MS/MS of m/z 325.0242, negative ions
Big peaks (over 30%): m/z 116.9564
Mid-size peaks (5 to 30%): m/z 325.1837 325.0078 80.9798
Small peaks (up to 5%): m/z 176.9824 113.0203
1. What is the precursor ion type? [M-H]-
2. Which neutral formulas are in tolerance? C14H15ClN2OS2 (+0.1 ppm), C20H7FN2S (+0.2 ppm), C14H7ClN6O2 (-1.3 ppm), C11H8ClFN6O3 (-4.8 ppm), C22H8ClF (+5.0 ppm); 59 CHNOPSFCl formulas within 5 ppm
3. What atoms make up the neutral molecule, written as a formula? C14H15ClN2OS2
4. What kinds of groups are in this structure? amide; tertiary amine; pyrrolidine; thiophene; aryl chloride
5. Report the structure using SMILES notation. O=C(NC1CCN(Cc2ccsc2)C1)c1ccc(Cl)s1
6. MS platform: Orbitrap ID-X
7. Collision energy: NCE 30%
